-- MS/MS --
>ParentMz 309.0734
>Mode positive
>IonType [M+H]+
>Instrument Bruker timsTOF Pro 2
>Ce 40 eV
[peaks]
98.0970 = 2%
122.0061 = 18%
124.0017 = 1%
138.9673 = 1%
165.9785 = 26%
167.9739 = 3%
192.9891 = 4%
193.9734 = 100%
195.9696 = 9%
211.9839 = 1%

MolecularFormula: C14H16N2O2S2
Fragment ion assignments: 193.9734 C8H4NOS2+; 192.9891 C8H5N2S2+; 165.9785 C7H4NS2+
Which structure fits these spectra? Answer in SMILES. C1(C)COC(C)CN1C(=O)c1csc(-c2ccsc2)n1
